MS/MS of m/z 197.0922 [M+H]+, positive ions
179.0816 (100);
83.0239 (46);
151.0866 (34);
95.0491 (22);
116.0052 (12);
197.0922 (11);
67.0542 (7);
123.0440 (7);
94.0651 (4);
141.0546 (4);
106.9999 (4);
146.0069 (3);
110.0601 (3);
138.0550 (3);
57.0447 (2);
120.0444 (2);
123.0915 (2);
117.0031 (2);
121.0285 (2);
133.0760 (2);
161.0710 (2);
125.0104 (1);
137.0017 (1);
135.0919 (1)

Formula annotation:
C9H12N2O3
Functional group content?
carboxylic acid
Structure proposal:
Cc1noc(C2C(C(=O)O)C2(C)C)n1
Which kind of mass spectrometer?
Orbitrap ID-X
Energy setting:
20% (normalized)
